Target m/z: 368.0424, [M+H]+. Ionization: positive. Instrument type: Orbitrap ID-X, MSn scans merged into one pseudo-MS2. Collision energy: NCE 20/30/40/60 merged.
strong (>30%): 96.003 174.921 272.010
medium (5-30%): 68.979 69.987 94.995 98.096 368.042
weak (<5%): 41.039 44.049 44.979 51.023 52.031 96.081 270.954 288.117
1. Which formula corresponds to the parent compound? C15H18BrN3OS
2. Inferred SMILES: Brc1ccc(CN2CCCC(COc3ncccn3)C2)s1
